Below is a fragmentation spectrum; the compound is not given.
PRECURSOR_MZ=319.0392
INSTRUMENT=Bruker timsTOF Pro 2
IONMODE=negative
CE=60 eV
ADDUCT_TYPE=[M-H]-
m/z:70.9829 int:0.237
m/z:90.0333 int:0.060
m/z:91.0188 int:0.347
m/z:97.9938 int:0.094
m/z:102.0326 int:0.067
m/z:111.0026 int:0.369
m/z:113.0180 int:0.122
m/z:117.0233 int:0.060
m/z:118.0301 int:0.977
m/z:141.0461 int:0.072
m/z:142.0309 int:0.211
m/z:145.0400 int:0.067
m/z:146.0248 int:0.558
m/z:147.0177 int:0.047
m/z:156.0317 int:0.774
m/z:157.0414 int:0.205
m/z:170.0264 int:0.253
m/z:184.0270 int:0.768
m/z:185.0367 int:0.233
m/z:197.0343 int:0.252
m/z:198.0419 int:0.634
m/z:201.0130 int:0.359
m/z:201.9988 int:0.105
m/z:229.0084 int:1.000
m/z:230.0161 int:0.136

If [M-H]- is correct, the neutral compound is 319.0392 + 1.0073 = 320.0465 Da.
Considering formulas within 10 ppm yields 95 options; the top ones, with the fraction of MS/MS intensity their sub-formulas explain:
C16H9N4O2P +0.5 ppm, 92%
C14H12N2O5S -0.7 ppm, 100%
C11H10F2N2O7 +2.7 ppm, 94%
C13H10FN4O3P -3.1 ppm, 96%
C14H10ClFN4O2 -3.6 ppm, 96%
C14H12N2O5S accounts for the largest share of fragment intensity and is selected (-0.7 ppm, RDBE 10).
Fragment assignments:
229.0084 C11H5N2O2S-, loss of C3H6O3
201.0130 C10H5N2OS-, loss of C4H6O4
146.0248 C8H4NO2-, loss of C6H7NO3S
142.0309 C9H4NO-, loss of C5H7NO4S
118.0301 C7H4NO-, loss of C7H7NO4S
111.0026 C4H3N2S-, loss of C10H8O5
91.0188 C6H3O-, loss of C8H8N2O4S
The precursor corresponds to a C14H12N2O5S species with structure O1CCOc2c1cccc2C(=O)NCc1nc(C(=O)O)cs1.
Exact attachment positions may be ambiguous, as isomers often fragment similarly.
